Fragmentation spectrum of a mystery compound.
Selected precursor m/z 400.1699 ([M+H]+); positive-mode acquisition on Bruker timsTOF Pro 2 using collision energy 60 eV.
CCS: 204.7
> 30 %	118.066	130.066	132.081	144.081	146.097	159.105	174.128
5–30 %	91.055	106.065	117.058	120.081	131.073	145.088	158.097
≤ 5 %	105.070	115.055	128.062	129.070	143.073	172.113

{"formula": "C21H25N3O3S", "smiles": "NS(=O)(=O)c1ccc2c(c1)CCN2C(=O)CN1CCCCCc2ccccc21"}
